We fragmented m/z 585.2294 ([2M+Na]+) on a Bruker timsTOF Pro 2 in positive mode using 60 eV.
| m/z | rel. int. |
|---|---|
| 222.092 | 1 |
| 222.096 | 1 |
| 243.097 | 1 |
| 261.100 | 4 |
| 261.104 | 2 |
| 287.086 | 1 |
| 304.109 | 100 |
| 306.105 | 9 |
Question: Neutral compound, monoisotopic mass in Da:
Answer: 281.1198
Question: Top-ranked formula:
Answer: C13H19N3O2S
Question: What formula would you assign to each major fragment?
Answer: 304.109 C13H19N3NaO2S+
Question: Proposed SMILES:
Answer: Cc1ccc(C(=O)N2CCCCC2CNC(N)=O)s1
